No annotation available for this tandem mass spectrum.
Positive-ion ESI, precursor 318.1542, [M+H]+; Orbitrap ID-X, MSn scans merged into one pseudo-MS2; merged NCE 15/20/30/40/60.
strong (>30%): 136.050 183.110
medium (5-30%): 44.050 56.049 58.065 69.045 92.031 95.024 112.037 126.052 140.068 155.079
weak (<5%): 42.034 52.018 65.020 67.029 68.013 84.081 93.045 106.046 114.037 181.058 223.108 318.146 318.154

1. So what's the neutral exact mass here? 317.1463
2. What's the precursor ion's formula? C13H19F3N5O+
3. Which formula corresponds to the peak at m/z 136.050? C6H6N3O+
4. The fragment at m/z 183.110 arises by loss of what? C6H5N3O
5. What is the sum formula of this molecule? C13H18F3N5O
6. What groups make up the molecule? tertiary amine, urea, pyrimidine, trifluoromethyl
7. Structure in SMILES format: Cc1nccc(NC(=O)N2CCCN(CC(F)(F)F)CC2)n1
